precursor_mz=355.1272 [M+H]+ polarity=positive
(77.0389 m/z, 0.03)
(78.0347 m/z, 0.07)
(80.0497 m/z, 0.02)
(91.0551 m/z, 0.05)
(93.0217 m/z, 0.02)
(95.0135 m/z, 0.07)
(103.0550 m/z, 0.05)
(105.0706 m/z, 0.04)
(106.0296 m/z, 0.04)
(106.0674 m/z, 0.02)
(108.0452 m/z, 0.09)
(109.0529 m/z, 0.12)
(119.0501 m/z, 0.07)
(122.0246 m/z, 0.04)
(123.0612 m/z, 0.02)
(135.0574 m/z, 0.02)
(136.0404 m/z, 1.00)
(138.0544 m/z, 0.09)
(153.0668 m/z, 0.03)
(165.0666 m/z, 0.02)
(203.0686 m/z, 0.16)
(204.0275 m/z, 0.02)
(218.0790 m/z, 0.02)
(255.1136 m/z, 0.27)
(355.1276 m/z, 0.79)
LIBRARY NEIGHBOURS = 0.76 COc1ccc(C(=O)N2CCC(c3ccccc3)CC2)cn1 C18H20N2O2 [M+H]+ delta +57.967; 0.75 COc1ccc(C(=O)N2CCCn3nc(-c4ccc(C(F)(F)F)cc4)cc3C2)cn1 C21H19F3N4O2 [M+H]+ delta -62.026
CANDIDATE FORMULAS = C9H20Cl2N10O (+0.2 ppm), C17H17F3N2O3 (+2.2 ppm), C15H28ClO3PS (+3.9 ppm), C25H16F2 (-5.9 ppm), C13H24Cl2N4O3 (-7.4 ppm); 93 CHNOPSFCl formulas within 10 ppm
FORMULA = C17H17F3N2O3
FRAGMENTS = 203.0686 C10H10F3O+, 138.0544 C7H8NO2+
DIAGNOSTIC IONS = 77.0389 = phenyl
RDBE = 9
SMILES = COc1ccc(C(=O)NCc2ccc(COCC(F)(F)F)cc2)cn1
INSTRUMENT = Bruker timsTOF Pro 2
COLLISION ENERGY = stepped 20/40/60 eV
CCS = 178.6
